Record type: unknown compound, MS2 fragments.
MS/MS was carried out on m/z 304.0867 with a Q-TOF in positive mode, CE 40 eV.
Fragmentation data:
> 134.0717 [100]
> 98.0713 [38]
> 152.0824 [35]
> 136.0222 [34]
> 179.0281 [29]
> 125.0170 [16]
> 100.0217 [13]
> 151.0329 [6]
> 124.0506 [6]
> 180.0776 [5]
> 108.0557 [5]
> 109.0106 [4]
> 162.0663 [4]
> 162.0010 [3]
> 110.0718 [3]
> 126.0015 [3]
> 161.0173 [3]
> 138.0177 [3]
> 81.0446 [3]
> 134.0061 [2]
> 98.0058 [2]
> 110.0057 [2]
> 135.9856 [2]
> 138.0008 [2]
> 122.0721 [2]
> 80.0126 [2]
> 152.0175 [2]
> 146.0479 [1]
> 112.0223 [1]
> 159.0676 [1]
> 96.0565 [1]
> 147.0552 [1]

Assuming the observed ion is [M+H]+, M is 304.0867 - 1.0073 = 303.0794 Da.
Formula: C13H13N5O2S, +1.4 ppm, RDBE 10 (one of 49 candidates at 10 ppm).
Here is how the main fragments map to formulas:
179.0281 C8H7N2OS+, loss of C5H7N3O
152.0824 C7H10N3O+, loss of C6H4N2OS
134.0717 C7H8N3+, loss of C6H6N2O2S
125.0170 C5H5N2S+, loss of C8H9N3O2
98.0713 C4H8N3+, loss of C9H6N2O2S
Product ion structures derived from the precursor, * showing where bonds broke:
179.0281 *CCc1nc(-c2ccsc2)no1
152.0824 *CCC(=O)Nc1ccn(C)n1
98.0713 *Nc1ccn(C)n1
The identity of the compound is c1cscc1-c1noc(CCC(=O)Nc2ccn(C)n2)n1, formula C13H13N5O2S.
